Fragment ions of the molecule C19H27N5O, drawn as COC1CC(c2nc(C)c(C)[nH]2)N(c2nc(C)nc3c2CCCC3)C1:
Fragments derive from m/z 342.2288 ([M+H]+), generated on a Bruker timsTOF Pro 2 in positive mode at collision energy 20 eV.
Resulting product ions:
    (147.092 873) C9H11N2+
    (164.119 171) C9H14N3+
    (176.119 23) C10H14N3+
    (179.119 178) C10H15N2O+
    (220.145 39) C12H18N3O+
    (246.161 92) C14H20N3O+
    (310.204 540) C18H24N5+
    (342.230 999) C19H28N5O+
Collision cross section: 185.6
